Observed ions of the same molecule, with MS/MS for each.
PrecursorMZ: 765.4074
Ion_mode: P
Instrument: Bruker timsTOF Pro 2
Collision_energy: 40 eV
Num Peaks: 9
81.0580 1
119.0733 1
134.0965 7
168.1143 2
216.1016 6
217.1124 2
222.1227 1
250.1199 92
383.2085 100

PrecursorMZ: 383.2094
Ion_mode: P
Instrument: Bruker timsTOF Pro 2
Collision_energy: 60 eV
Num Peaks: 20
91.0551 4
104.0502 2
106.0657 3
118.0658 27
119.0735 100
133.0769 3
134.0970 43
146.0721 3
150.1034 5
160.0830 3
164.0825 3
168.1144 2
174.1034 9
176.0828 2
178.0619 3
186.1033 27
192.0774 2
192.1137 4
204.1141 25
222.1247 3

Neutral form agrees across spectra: 382.2001 from 765.4074 as [2M+H]+; 382.2021 from 383.2094 as [M+H]+.
Molecular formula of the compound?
C21H26N4O3
What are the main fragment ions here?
from the [M+H]+ precursor, 204.1141 C11H14N3O+, 186.1033 C11H12N3+, 134.0970 C9H12N+, 119.0735 C8H9N+, 118.0658 C8H8N+
Any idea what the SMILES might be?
CCc1ccccc1N1CC(C(=O)Nc2cc(C3CCOCC3)[nH]n2)CC1=O
